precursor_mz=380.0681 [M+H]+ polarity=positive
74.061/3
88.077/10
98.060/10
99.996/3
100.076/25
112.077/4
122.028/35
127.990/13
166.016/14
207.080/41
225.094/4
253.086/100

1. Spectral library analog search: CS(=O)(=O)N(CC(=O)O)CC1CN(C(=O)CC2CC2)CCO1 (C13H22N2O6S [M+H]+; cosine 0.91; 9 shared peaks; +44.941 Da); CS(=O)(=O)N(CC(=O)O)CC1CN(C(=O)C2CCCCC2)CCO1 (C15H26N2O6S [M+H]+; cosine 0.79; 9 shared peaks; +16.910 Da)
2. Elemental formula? C13H18ClN3O6S
3. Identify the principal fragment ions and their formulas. 253.086 C8H17N2O5S+, 207.080 C7H15N2O3S+, 122.028 C3H8NO2S+
4. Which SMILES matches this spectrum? C(=O)(c1cc(Cl)c[nH]1)N1CCOC(CN(CC(=O)O)S(C)(=O)=O)C1
5. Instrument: Bruker timsTOF Pro 2
6. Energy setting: 40 eV
7. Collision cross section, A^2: 178.4
